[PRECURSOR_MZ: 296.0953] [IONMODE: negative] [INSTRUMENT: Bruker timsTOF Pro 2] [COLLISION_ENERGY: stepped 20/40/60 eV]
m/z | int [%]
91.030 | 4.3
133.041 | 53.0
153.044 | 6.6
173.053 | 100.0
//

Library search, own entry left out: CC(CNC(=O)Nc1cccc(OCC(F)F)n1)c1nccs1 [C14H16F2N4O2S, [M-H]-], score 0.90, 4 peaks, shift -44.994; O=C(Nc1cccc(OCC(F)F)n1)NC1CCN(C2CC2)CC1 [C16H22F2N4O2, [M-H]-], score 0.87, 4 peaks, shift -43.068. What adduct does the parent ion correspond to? [M-H]-. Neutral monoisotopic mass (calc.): 297.1037. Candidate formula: C12H13F2N5O2. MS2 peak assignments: 173.053 C7H7F2N2O-, 133.041 C7H5N2O-, 91.030 C5H3N2-. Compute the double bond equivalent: 8. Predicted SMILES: Cn1cc(NC(=O)Nc2cccc(OCC(F)F)n2)cn1.
